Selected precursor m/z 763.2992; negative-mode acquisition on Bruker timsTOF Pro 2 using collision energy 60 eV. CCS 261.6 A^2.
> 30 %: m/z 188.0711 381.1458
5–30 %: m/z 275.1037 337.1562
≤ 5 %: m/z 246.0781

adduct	[2M-H]-
neutral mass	382.1529
formula	C21H22N2O5
fragments	381.1458 C21H21N2O5-; 337.1562 C20H21N2O3-; 275.1037 C14H15N2O4-; 246.0781 C13H12NO4-; 188.0711 C11H10NO2-
smiles	COc1ccc(CN2CC(C(=O)NCc3cccc(C(=O)O)c3)CC2=O)cc1
